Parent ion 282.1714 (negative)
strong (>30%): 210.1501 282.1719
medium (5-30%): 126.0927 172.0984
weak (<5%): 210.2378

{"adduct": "[M-H]-", "formula": "C15H25NO4", "groups": "carboxylic acid, amide", "smiles": "O=C(O)CCN(CC1CCCO1)C(=O)C1CCCCC1", "name": "3-{1-cyclohexyl-N-[(oxolan-2-yl)methyl]formamido}propanoic acid", "instrument": "Bruker timsTOF Pro 2", "collision_energy": "20 eV", "ccs": "174.2"}
